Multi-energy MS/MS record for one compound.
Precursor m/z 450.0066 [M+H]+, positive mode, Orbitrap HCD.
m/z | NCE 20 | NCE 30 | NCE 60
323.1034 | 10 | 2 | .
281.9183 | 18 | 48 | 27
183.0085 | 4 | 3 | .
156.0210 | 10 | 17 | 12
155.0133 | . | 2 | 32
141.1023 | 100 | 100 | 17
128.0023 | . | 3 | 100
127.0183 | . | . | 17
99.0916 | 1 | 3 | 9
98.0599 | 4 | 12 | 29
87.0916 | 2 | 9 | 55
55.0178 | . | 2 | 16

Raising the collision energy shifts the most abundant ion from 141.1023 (C7H13N2O+) to 128.0023 (C6H5ClO+).
FORMULA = C15H17ClIN3O3
NAME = K-Ras(G12C) inhibitor 12
SMILES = C=CC(=O)N1CCN(C(=O)CNc2cc(I)c(Cl)cc2O)CC1
